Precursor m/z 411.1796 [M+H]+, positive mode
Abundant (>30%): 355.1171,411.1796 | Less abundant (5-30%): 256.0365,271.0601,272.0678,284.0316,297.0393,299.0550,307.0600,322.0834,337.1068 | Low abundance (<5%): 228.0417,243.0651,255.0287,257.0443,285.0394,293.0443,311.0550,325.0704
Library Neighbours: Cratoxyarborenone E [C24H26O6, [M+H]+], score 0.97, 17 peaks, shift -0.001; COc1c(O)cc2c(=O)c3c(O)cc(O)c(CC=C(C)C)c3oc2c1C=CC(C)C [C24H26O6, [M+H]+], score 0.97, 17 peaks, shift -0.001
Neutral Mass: 410.1729
Formula: C24H26O6
Fragments: 355.1171 C20H19O6+, 337.1068 C20H17O5+, 307.0600 C18H11O5+, 299.0550 C16H11O6+, 297.0393 C16H9O6+, 284.0316 C15H8O6+, 271.0601 C15H11O5+, 256.0365 C14H8O5+
Neutral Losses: C4H8 (butene) to 355.1171
Np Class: Shikimates and Phenylpropanoids / Xanthones
Groups: phenol, methoxy, benzene ring, prenyl
Smiles: COc1c(O)cc2oc3cc(O)c4c(c3c(=O)c2c1CC=C(C)C)OC(C)(C)CC4
Name: 1-Isomangostin
Main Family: Clusiaceae
Instrument: Orbitrap ID-X, MSn scans merged into one pseudo-MS2
Collision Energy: stepped or merged NCE 20/30/40/60
